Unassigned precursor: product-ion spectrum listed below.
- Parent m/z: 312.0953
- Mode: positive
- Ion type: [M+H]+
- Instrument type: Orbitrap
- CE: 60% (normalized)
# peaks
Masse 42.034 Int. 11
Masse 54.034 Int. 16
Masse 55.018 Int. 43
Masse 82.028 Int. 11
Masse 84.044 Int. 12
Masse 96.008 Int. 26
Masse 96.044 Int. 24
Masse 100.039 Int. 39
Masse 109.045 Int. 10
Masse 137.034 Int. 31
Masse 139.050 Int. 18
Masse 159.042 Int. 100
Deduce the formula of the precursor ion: C14H13F3N3O2+
Peak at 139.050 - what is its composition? C6H7N2O2+
Lost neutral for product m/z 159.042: C6H7N3O2
Suggest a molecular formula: C14H12F3N3O2
Equivalents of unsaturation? 9
What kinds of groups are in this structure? amide; methoxy; benzene ring; pyrimidine; trifluoromethyl
Record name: 2-METHOXY-N-{[4-(TRIFLUOROMETHYL)PHENYL]METHYL}PYRIMIDINE-5-CARBOXAMIDE
Candidate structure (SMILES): COc1ncc(C(=O)NCc2ccc(C(F)(F)F)cc2)cn1
